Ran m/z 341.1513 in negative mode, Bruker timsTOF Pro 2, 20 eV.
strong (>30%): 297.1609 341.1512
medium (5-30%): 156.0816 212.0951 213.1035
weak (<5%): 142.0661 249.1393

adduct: [M-H]-
formula: C19H22N2O4
fragments: 297.1609 C18H21N2O2-; 249.1393 C17H17N2-; 213.1035 C13H13N2O-; 156.0816 C11H10N-; 142.0661 C10H8N-
name: 2-[1-(1-methyl-5-phenyl-1H-pyrrol-2-yl)-N-(oxan-4-yl)formamido]acetic acid
smiles: Cn1c(C(=O)N(CC(=O)O)C2CCOCC2)ccc1-c1ccccc1
